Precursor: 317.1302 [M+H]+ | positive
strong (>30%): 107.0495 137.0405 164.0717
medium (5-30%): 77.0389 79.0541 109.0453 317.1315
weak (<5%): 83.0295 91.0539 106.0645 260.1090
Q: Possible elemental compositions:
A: C17H17FN2O3 (+1.9 ppm), C9H21FN4O5S (+4.0 ppm), C13H21F4O2P (+4.4 ppm), C25H16 (-7.2 ppm), C11H22ClFN2O5 (+8.8 ppm); 52 CHNOPSFCl formulas within 10 ppm
Q: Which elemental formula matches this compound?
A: C17H17FN2O3
Q: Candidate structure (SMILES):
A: Cc1cc(C(=O)NCc2cccc(OCC(N)=O)c2)ccc1F
Q: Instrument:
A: Bruker timsTOF Pro 2
Q: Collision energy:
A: 20/40/60 eV combined
Q: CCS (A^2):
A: 168.2
